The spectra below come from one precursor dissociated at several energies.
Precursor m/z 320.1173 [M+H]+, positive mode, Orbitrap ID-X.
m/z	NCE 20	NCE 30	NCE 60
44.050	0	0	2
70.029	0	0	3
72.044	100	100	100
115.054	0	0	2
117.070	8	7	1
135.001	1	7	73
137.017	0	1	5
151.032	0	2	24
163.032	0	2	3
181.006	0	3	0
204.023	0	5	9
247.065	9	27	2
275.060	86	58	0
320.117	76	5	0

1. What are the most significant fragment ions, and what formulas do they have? 275.060 C12H11N4O2S+; 247.065 C11H11N4OS+; 135.001 C6H3N2S+; 72.044 C3H6NO+
2. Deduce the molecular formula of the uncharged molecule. C14H17N5O2S
3. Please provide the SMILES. C1CN(C(=O)c2ncnc3ccsc23)CCN1C(=O)N(C)C
